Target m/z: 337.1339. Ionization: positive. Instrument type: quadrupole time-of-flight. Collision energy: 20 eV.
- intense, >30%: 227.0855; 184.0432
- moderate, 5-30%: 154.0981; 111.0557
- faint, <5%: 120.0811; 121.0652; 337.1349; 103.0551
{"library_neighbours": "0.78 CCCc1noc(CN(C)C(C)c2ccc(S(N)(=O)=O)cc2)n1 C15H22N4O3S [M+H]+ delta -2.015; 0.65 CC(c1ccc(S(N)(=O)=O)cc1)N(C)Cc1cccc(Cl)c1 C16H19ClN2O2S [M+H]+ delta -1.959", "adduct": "[M+H]+", "formula": "C15H20N4O3S", "precursor_ion": "C15H21N4O3S+", "groups": "tertiary amine; sulfonamide; benzene ring", "smiles": "CC(c1ccc(S(N)(=O)=O)cc1)N(C)Cc1nc(C2CC2)no1"}
